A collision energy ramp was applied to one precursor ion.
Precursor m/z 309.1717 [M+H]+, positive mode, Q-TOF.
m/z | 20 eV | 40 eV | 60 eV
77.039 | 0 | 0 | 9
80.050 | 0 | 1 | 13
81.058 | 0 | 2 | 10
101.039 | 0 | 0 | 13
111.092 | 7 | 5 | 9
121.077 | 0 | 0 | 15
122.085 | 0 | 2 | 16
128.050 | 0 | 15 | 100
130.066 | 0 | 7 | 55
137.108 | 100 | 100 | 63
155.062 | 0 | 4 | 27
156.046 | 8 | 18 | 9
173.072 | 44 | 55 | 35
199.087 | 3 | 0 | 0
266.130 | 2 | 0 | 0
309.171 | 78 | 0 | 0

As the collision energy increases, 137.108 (C8H13N2+) gives way to 128.050 (C9H6N+) as the dominant ion.
Question: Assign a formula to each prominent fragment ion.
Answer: 173.072 C10H9N2O+, 156.046 C10H6NO+, 155.062 C10H7N2+, 137.108 C8H13N2+, 130.066 C9H8N+, 128.050 C9H6N+, 122.085 C7H10N2+, 121.077 C7H9N2+
Question: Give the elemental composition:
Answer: C18H20N4O
Question: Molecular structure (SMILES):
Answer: Cc1nn(C)c(C)c1C(C)NC(=O)c1cccc2ncccc12
